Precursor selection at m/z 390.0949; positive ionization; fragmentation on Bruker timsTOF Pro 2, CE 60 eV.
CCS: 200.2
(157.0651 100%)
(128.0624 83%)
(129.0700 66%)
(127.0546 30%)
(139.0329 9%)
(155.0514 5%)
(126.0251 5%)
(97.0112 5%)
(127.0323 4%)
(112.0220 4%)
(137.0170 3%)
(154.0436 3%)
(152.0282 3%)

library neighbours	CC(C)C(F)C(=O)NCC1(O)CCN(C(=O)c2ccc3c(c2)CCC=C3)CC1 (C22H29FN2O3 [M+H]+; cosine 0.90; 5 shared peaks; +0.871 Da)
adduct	[M+H]+
candidate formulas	C16H24NO4PS2 (-2.1 ppm), C18H19N3O3S2 (+2.2 ppm), C14H19N3O8S (-4.3 ppm), C14H21ClN5O2PS (+8.8 ppm); 159 CHNOPSFCl formulas within 10 ppm
formula	C18H19N3O3S2
fragments	157.0651 C11H9O+, 139.0329 C6H7N2S+, 129.0700 C10H9+, 128.0624 C10H8+, 127.0546 C10H7+, 127.0323 C5H7N2S+, 126.0251 C5H6N2S+, 112.0220 C5H6NS+
smiles	CS(=O)(=O)Nc1nc2c(s1)CN(C(=O)c1ccc3c(c1)CCC=C3)CC2
